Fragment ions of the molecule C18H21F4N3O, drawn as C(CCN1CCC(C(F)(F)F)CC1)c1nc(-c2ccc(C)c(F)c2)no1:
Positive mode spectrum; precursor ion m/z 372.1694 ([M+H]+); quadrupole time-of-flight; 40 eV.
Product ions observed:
222.1104 : 100.0; 177.0463 : 46.4 C9H6FN2O+; 152.0687 : 33.3 C6H9F3N+; 219.0932 : 31.3 C12H12FN2O+; 71.0497 : 16.9; 166.0848 : 16.8 C7H11F3N+; 154.0844 : 13.9 C6H11F3N+; 191.0988 : 11.9; 69.0338 : 11.5; 194.1157 : 6.4 C9H15F3N+; 202.1040 : 6.2; 192.0999 : 6.0 C9H13F3N+; 162.0712 : 5.8; 114.0720 : 4.7 C6H9FN+; 149.0512 : 4.0 C8H6FN2+; 151.0670 : 3.4 C8H8FN2+; 176.0747 : 3.3 C10H9FN2+; 204.0991 : 3.2; 180.0987 : 2.4 C8H13F3N+; 109.0454 : 2.3
Collision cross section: 178.2
